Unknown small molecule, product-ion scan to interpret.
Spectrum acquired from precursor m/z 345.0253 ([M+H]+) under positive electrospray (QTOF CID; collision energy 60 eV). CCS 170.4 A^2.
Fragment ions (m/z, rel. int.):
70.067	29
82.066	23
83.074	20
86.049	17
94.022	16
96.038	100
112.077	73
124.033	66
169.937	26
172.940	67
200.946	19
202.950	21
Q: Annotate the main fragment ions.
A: 172.940 C6H3BrF+; 124.033 C7H5FO+; 112.077 C6H10NO+; 96.038 C6H5F+; 70.067 C4H8N+
Q: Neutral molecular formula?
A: C13H14BrFN2O3
Q: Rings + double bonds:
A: 7
Q: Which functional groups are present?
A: amide; benzene ring; pyrrolidine; aryl fluoride; aryl bromide
Q: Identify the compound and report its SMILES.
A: c1cc(Br)cc(F)c1OCC(=O)N1CCC(C(N)=O)C1
